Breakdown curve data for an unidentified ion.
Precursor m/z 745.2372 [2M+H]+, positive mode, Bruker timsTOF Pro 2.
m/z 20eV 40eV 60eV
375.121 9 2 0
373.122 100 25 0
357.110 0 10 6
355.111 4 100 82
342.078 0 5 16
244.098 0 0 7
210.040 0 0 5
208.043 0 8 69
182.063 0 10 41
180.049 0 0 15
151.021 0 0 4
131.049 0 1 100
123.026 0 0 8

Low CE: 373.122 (C19H21N2O4S+) most intense. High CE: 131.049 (C9H7O+) most intense.
Q: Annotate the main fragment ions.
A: 373.122 C19H21N2O4S+; 355.111 C19H19N2O3S+; 208.043 C10H10NO2S+; 182.063 C9H12NOS+; 180.049 C9H10NOS+; 131.049 C9H7O+
Q: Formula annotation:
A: C19H20N2O4S
Q: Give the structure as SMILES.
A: CN1C(=O)CC(C(=O)NCCc2ccc(C(=O)O)cc2)C1c1cccs1
Q: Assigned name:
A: 4-(2-{[1-methyl-5-oxo-2-(thiophen-2-yl)pyrrolidin-3-yl]formamido}ethyl)benzoic acid
